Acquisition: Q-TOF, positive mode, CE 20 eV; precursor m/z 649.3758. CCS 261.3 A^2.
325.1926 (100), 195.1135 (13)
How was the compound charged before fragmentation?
[2M+H]+
Neutral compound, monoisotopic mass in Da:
324.1838
Elemental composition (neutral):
C20H24N2O2
Annotate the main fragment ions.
325.1926 C20H25N2O2+, 195.1135 C10H15N2O2+
Give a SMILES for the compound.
CCCN(C(=O)c1cc(C)cc(O)n1)C1CCc2ccccc2C1
